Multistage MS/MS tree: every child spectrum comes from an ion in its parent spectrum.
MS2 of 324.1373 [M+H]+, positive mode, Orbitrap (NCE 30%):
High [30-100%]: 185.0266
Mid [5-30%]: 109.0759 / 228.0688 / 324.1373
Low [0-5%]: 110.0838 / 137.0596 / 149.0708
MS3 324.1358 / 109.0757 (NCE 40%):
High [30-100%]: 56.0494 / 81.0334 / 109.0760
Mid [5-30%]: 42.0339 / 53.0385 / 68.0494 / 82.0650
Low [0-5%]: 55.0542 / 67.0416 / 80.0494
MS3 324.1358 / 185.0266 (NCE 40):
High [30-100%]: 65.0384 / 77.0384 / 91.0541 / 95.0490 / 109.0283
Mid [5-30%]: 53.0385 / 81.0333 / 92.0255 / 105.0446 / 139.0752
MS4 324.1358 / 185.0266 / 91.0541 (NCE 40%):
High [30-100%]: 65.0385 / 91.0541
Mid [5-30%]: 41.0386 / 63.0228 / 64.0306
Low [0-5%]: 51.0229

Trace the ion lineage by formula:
C15H22N3O3S+, minus C9H13NO3S gives C6H9N2+
C15H22N3O3S+, minus C7H13N3 gives C8H9O3S+, minus CH2O3S gives C7H7+
{"formula": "C15H21N3O3S", "smiles": "CCOc1ccc(S(=O)(=O)N(C)Cc2cnn(C)c2C)cc1"}
